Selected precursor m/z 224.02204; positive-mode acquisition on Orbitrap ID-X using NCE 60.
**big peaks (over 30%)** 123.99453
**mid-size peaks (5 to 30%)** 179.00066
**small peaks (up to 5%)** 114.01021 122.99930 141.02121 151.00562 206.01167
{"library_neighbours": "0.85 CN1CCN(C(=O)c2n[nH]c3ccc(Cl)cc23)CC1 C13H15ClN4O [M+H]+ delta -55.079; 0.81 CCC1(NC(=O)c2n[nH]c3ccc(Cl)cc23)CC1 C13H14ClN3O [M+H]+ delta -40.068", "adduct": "[M+H]+", "neutral_mass": "223.0149", "formula": "C9H6ClN3O2", "groups": "carboxylic acid; benzene ring; aryl chloride", "name": "5-CHLORO-2-(1H-1,2,4-TRIAZOL-1-YL)BENZOIC ACID", "smiles": "C(=O)(O)c1cc(Cl)ccc1-n1cncn1"}
